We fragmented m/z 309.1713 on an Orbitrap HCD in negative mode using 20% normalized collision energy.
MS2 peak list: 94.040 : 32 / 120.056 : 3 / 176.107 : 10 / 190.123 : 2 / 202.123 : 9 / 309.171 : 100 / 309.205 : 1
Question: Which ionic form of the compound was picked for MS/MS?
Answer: [M-H]-
Question: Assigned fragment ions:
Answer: 202.123 C13H16NO-, 176.107 C11H14NO-, 94.040 C4H4N3-
Question: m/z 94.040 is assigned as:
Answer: C4H4N3-
Question: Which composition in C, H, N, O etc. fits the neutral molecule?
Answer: C18H22N4O
Question: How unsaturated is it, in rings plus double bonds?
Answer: 10
Question: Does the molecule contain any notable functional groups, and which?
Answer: amide, benzene ring, pyrimidine
Question: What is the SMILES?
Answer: CC(C)(C)c1ccc(C(=O)N2CC(Nc3ccncn3)C2)cc1
